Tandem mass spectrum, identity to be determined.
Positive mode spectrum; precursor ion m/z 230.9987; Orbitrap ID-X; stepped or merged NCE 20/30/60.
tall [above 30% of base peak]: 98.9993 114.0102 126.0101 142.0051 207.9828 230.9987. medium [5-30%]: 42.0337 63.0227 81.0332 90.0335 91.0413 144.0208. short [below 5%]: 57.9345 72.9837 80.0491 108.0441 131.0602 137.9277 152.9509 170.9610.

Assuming [M+H]+, subtracting the adduct gives 230.9987 - 1.0073 = 229.9914 Da for the neutral.
Accurate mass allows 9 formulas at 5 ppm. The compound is C8H7ClN2O2S (-1.1 ppm, 6 rings plus double bonds).
Fragment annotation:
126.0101 C6H5ClN+, loss of C2H3NO2S
91.0413 C6H5N+, loss of C2H3ClNO2S
90.0335 C6H4N+, loss of C2H4ClNO2S
42.0337 C2H4N+, loss of C6H4ClNO2S
Answer: diazoxide; C8H7ClN2O2S; CC1=NS(=O)(=O)c2cc(Cl)ccc2N1
Compound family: Benzothiadiazines
